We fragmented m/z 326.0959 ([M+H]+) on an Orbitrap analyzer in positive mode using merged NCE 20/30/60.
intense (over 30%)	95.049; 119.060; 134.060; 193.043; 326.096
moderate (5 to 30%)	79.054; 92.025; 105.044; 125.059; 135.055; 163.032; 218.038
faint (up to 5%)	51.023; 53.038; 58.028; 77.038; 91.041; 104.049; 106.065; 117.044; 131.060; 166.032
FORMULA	C17H15N3O2S
SMILES	COc1ccc(C=NN=C2SCC(=O)N2c2ccccc2)cc1
